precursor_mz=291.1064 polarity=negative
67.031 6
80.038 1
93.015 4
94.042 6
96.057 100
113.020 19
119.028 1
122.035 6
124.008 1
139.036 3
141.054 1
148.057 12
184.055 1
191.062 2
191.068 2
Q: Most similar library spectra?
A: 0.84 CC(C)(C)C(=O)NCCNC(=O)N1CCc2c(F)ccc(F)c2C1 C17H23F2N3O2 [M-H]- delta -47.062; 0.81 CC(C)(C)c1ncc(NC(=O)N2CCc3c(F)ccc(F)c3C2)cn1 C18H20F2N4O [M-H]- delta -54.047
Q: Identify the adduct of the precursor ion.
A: [M-H]-
Q: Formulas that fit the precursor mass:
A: C14H14F2N4O (+0.4 ppm), C9H17FN6O2S (+6.5 ppm), C8H16F4N4O3 (-7.5 ppm); 32 CHNOPSFCl formulas within 10 ppm
Q: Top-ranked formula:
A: C14H14F2N4O
Q: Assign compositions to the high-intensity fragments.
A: 148.057 C9H7FN-, 122.035 C5H4N3O-, 113.020 C6H3F2-, 96.057 C4H6N3-
Q: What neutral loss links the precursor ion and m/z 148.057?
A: C5H6FN3O
Q: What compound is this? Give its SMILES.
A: N1(C(=O)NCc2cc[nH]n2)CCc2c(F)ccc(F)c2C1
Q: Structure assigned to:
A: 5,8-difluoro-N-[(1H-pyrazol-3-yl)methyl]-1,2,3,4-tetrahydroisoquinoline-2-carboxamide
Q: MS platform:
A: Bruker timsTOF Pro 2
Q: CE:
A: 40 eV
Q: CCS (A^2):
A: 165.2
